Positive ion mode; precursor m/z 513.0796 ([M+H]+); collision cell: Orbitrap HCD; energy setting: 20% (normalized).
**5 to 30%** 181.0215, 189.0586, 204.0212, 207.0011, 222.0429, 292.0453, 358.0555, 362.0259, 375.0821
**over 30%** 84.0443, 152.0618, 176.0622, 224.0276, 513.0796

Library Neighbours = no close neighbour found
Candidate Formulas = C16H14ClFN10O7 (+0.7 ppm), C24H16Cl2F2N6O (-1.5 ppm), C22H23ClFN2O5PS (-2.9 ppm), C28H7F3N8 (-4.4 ppm), C14H19Cl2F5N8OS (+4.6 ppm); 325 CHNOPSFCl formulas within 5 ppm
Formula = C24H16Cl2F2N6O
Fragments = 358.0555 C18H11ClF2N3O+; 181.0215 C10H7ClF+; 176.0622 C9H7FN3+; 152.0618 C7H7FN3+; 84.0443 C4H6NO+
Rdbe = 18
Groups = amide, benzene ring, pyridine, pyrazole, aryl fluoride, aryl chloride
Smiles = c1(NC(=O)C2=C(C)NC(c3ccnc(Cl)c3)=NC2c2ccc(Cl)cc2F)cc2cn[nH]c2cc1F
